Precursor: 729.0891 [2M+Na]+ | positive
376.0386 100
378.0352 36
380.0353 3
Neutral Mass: 353.0489
Formula: C16H16ClNO4S
Instrument: Bruker timsTOF Pro 2
Collision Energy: 20/40/60 eV combined
Ccs: 249.5
